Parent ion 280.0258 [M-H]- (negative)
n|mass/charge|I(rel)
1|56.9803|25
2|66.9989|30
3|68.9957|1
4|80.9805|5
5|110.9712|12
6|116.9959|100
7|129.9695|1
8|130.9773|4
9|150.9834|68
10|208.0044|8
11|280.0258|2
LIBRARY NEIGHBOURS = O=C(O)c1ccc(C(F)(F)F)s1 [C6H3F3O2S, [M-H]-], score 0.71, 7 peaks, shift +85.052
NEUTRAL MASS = 281.0333
CANDIDATE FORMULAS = C7H15Cl2F2N3S (-0.4 ppm), C8H13ClN3O4P (-0.5 ppm), C10H10F3NO3S (-1.0 ppm), C8H4F5N5O (-1.9 ppm), C7H8F5NO5 (+2.9 ppm); 19 CHNOPSFCl formulas within 5 ppm
FORMULA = C10H10F3NO3S
FRAGMENTS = 150.9834 C5H2F3S-, 130.9773 C5HF2S-, 110.9712 C5FS-, 80.9805 C4HS-
GROUPS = carboxylic acid; amide; thiophene; trifluoromethyl
SMILES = CN(CCC(=O)O)C(=O)c1ccsc1C(F)(F)F
INSTRUMENT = Orbitrap ID-X, MSn scans merged into one pseudo-MS2
COLLISION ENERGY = NCE 20/30/40/60 merged
